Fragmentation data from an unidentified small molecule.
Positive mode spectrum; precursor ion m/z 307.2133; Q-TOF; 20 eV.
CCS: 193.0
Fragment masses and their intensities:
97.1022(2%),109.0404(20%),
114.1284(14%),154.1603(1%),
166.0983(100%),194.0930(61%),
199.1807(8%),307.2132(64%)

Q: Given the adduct [M+H]+, what is the neutral mass? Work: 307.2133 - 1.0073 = 306.2060 Da.
11 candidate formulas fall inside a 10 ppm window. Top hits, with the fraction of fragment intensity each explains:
C16H26N4O2 +1.5 ppm, 100%
C14H31N2O3P -3.9 ppm, 90%
C11H27ClN8 +4.3 ppm, 100%
C14H25F3N4 +9.4 ppm, 87%
Tied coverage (C16H26N4O2 / C11H27ClN8). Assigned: C16H26N4O2 | +1.5 ppm | RDBE 6
Diagnostic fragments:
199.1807 C11H23N2O+, loss of C5H4N2O
194.0930 C9H12N3O2+, loss of C7H15N
166.0983 C8H12N3O+, loss of C8H15NO
114.1284 C7H16N+, loss of C9H11N3O2
109.0404 C5H5N2O+, loss of C11H22N2O
Putative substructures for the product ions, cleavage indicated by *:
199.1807 *NC(C)(C)C(=O)NCC1CCCCC1
194.0930 *C(=O)C(C)(C)NC(=O)c1cn[nH]c1C
166.0983 *C(C)(C)NC(=O)c1cn[nH]c1C
114.1284 *NCC1CCCCC1
Conclusion: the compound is Cc1[nH]ncc1C(=O)NC(C)(C)C(=O)NCC1CCCCC1, formula C16H26N4O2.
